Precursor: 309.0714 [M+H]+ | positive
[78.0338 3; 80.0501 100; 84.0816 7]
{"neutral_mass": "308.0637", "formula": "C13H17BrN4", "name": "4-(4-bromo-1H-pyrazol-1-yl)-1-[(1H-pyrrol-3-yl)methyl]piperidine", "smiles": "Brc1cnn(C2CCN(Cc3cc[nH]c3)CC2)c1", "instrument": "Bruker timsTOF Pro 2", "collision_energy": "60 eV", "ccs": "162.7"}
